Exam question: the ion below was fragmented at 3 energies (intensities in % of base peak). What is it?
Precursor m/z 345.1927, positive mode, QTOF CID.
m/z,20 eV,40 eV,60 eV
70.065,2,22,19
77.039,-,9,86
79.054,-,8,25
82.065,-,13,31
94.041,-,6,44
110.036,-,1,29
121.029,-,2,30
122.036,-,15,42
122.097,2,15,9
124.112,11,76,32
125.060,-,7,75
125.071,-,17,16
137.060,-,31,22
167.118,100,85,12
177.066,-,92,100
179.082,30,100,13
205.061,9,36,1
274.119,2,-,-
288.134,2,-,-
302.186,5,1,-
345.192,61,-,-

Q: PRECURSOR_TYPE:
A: [M+H]+
Q: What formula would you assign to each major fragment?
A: 205.061 C10H9N2O3+; 179.082 C9H11N2O2+; 177.066 C9H9N2O2+; 137.060 C8H9O2+; 125.060 C7H9O2+; 124.112 C8H14N+; 122.097 C8H12N+; 122.036 C5H4N3O+
Q: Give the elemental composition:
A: C18H24N4O3
Q: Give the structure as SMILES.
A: COc1ccc(-c2noc(NC3CCN(C4CC4)CC3)n2)cc1OC
